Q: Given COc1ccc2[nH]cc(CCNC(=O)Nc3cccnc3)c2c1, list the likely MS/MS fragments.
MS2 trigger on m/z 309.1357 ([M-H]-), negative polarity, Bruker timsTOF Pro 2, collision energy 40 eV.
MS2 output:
174.080 | 100.0 [C10H10N2O-],
144.046 | 71.3 [C9H6NO-],
93.046 | 51.3 [C5H5N2-],
189.103 | 7.2 [C11H13N2O-],
66.034 | 3.6
